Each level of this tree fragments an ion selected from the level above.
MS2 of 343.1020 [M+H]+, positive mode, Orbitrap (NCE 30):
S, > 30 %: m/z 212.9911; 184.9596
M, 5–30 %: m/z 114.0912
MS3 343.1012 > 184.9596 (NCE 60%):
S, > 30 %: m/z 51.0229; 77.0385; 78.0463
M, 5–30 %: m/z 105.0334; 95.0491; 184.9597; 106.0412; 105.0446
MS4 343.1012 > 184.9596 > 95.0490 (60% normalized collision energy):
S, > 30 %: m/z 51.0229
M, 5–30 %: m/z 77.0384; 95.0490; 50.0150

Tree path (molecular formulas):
C15H24BrN2O2+ -(C8H18N2O)-> C7H6BrO+
Question: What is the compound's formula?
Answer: C15H23BrN2O2
Question: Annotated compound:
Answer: N-(3-bromo-4-ethoxybenzyl)-2-(morpholin-4-yl)ethanamine
Question: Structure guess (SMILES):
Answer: CCOc1ccc(CNCCN2CCOCC2)cc1Br
